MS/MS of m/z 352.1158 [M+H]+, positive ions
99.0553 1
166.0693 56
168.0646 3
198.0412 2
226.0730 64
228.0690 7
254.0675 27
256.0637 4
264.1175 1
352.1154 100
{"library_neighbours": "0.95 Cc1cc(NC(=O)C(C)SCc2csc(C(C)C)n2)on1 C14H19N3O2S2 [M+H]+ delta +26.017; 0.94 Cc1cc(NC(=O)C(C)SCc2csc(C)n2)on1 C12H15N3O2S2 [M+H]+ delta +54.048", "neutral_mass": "351.1075", "formula": "C16H21N3O2S2", "fragments": "254.0675 C12H16NOS2+, 226.0730 C11H16NS2+, 166.0693 C9H12NS+", "smiles": "Cc1cc(NC(=O)C(C)SCc2csc(C3CCCC3)n2)no1", "name": "2-{[(2-cyclopentyl-1,3-thiazol-4-yl)methyl]sulfanyl}-N-(5-methyl-1,2-oxazol-3-yl)propanamide", "instrument": "Bruker timsTOF Pro 2", "collision_energy": "20 eV", "ccs": "180.2"}
